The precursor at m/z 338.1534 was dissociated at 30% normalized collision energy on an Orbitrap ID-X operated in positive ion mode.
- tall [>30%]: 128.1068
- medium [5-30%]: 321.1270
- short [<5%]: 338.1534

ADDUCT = [M+H]+
CANDIDATE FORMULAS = C16H23N3O3S (+0.3 ppm), C14H25F2N3S2 (+1.0 ppm), C24H19NO (-1.6 ppm), C9H17F6N7 (+3.4 ppm); 24 CHNOPSFCl formulas within 5 ppm
FORMULA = C16H23N3O3S
FRAGMENTS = 321.1270 C16H21N2O3S+; 128.1068 C7H14NO+
NEUTRAL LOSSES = H3N (ammonia) to 321.1270
SMILES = CC1CN(CC(=O)Nc2sc3c(c2C(N)=O)CCC3)CC(C)O1
